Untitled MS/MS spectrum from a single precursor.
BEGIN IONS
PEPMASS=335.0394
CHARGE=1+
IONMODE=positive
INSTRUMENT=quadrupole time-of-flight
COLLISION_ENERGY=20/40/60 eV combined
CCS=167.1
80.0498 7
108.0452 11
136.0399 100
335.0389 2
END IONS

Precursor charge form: [M+H]+
Neutral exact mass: 334.0317
m/z 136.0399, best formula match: C7H6NO2+
Neutral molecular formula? C15H15BrN2O2
Calc. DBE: 9
What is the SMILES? Cc1ccc(C(=O)N(C)c2ccc(Br)c(C)c2)c(=O)[nH]1
